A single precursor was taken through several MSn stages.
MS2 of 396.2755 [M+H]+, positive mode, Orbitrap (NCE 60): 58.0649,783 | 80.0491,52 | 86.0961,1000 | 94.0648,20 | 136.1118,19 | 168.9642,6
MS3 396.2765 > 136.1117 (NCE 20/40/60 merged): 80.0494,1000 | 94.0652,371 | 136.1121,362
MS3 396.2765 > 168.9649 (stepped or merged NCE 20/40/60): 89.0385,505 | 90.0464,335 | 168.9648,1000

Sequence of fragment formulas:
C23H34N5O+ -(C14H20N4O)-> C9H14N+
{"formula": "C23H33N5O", "name": "N-{1-[3-(dimethylamino)propyl]-2-methyl-1H-benzimidazol-5-yl}-4-methyl-2-(1H-pyrrol-1-yl)pentanamide", "smiles": "Cc1nc2cc(NC(=O)C(CC(C)C)n3cccc3)ccc2n1CCCN(C)C"}
